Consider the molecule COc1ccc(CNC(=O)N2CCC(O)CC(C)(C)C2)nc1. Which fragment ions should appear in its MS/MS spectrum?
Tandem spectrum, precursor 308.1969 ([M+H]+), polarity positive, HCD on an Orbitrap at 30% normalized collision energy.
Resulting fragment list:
170.1176=2, 165.0658=100, 144.1381=45, 126.1275=6, 122.0598=49
